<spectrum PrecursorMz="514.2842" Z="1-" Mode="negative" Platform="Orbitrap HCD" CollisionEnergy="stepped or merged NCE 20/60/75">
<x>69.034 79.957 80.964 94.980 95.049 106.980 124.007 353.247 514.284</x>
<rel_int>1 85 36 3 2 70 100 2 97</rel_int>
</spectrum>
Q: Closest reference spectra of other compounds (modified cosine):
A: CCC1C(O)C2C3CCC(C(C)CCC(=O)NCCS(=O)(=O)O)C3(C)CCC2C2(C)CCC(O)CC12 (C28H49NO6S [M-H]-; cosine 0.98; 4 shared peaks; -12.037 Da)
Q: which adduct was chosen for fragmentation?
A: [M-H]-
Q: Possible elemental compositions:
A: C26H45NO7S (-0.4 ppm), C21H39FN9O3P (+3.3 ppm), C25H35F2N9O (-3.5 ppm); 72 CHNOPSFCl formulas within 5 ppm
Q: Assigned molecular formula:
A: C26H45NO7S
Q: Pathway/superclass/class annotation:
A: Terpenoids > Steroids
Q: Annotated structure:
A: CC(CCC(=O)NCCS(=O)(=O)O)C1CCC2C3C(O)CC4CC(O)CCC4(C)C3CC(O)C12C
Q: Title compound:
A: Taurocholic acid
Q: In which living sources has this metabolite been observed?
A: Homo sapiens
